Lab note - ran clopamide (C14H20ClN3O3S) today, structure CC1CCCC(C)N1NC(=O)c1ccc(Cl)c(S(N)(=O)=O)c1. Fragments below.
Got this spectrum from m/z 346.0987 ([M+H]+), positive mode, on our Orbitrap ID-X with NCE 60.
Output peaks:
44.0493 4
55.0540 100
56.0492 4
69.0695 16
90.0335 7
98.0960 26
98.9992 19
112.1116 11
114.0101 4
123.9944 4
126.0101 13
137.9864 9
139.0053 3
141.0213 6
151.9892 13
169.0160 35
174.9611 9
216.9823 3
217.9670 12
250.0047 6
